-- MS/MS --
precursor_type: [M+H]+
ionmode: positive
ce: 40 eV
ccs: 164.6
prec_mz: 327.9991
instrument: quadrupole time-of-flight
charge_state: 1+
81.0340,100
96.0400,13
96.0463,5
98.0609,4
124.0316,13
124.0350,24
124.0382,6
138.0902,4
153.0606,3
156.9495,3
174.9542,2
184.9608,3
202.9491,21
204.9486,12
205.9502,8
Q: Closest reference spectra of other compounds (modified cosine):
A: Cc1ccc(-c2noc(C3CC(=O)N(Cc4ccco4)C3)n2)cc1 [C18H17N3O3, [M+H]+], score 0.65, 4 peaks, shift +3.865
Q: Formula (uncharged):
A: C13H11BrFNO3
Q: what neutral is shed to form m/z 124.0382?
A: C7H6BrFO
Q: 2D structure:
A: O=C(COc1ccc(Br)cc1F)NCc1ccco1
